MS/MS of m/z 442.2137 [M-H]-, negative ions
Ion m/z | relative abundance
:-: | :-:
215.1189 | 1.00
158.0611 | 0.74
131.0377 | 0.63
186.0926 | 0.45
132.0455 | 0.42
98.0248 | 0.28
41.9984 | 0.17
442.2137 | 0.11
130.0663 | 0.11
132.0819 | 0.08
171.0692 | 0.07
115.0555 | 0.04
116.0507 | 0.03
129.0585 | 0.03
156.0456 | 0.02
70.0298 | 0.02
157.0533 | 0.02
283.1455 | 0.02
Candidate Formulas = C27H29N3O3 (+0.2 ppm), C19H33N5O5S (+1.7 ppm), C17H38N3O6PS (-2.1 ppm); 59 CHNOPSFCl formulas within 5 ppm
Formula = C27H29N3O3
Smiles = O=C1Nc2ccccc2C1C1CCN(C(=O)C2CC(=O)N(c3ccc4c(c3)CCC4)C2)CC1
Instrument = Orbitrap ID-X, MSn scans merged into one pseudo-MS2
Collision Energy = stepped or merged NCE 20/40/45/60
